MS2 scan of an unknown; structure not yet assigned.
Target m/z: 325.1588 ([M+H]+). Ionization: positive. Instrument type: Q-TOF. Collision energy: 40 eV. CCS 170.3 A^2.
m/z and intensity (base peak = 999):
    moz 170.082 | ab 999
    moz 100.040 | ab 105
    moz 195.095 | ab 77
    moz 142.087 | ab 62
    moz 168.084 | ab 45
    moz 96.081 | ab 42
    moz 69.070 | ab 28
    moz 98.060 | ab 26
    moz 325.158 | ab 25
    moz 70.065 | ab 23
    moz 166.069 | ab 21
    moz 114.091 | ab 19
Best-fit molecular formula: C16H24N2O3S. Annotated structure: CC1CC(N2CCOC(c3nc(C(C)(C)C)cs3)C2)C(=O)O1. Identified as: 3-[2-(4-tert-butyl-1,3-thiazol-2-yl)morpholin-4-yl]-5-methyloxolan-2-one.
